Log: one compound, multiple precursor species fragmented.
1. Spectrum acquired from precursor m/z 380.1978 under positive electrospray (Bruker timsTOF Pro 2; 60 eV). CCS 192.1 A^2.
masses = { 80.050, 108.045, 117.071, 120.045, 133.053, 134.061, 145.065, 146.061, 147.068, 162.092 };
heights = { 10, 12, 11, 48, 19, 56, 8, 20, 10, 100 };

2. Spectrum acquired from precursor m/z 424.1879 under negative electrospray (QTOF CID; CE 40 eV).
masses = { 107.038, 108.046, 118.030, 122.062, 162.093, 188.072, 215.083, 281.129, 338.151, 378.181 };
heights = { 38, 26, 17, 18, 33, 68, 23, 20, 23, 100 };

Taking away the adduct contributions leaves 379.1905 from 380.1978 as [M+H]+; 379.1897 from 424.1879 as [M+HCOO]-.
- Give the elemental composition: C22H25N3O3
- Which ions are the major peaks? from the [M+H]+ precursor, 162.092 C10H12NO+; 146.061 C9H8NO+; 134.061 C8H8NO+; 133.053 C8H7NO+; 120.045 C7H6NO+
- Predicted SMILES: c1ccc(C(=O)NC2CC2)cc1CNC(=O)CN1c2ccccc2OCC1C
